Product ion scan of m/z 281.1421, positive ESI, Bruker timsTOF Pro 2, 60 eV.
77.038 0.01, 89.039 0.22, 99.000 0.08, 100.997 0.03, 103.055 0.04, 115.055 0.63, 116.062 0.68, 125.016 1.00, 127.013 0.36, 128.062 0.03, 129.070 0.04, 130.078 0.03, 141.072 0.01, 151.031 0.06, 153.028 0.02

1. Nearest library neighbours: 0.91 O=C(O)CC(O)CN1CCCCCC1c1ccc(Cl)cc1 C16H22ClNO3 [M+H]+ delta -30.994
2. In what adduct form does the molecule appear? [M+H]+
3. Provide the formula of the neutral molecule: C15H21ClN2O
4. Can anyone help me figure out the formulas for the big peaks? 151.031 C9H8Cl+, 125.016 C7H6Cl+, 116.062 C9H8+, 115.055 C9H7+, 89.039 C7H5+
5. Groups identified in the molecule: amide, primary amine, benzene ring, aryl chloride
6. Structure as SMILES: CC(N)C(=O)N1CCCCCC1c1ccc(Cl)cc1
